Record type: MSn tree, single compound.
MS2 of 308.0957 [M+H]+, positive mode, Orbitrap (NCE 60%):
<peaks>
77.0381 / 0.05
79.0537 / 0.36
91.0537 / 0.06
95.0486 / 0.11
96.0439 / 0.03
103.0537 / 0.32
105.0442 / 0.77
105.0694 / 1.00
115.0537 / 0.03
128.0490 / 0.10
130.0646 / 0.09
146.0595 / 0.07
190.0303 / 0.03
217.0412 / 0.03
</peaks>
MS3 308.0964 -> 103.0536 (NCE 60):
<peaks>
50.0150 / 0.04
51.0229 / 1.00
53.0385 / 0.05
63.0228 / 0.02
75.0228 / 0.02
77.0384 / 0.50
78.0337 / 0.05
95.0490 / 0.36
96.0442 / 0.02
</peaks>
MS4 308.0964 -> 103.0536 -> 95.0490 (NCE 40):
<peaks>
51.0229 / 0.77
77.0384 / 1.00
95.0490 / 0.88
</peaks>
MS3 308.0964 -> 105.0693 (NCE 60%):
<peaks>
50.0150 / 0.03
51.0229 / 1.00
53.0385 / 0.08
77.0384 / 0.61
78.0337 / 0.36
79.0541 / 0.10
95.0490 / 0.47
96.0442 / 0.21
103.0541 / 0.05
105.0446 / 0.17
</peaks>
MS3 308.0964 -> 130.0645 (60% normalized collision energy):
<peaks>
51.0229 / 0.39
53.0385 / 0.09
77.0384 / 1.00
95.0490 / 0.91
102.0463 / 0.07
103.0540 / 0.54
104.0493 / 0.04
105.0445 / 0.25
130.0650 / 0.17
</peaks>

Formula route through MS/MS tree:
C16H14N5S+ -(C8H7N5S)-> C8H7+
C16H14N5S+ -(C8H5N5S)-> C8H9+
- What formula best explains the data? C16H13N5S
- Connectivity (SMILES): c1ccc(CCc2nn3c(-c4ccccn4)nnc3s2)cc1
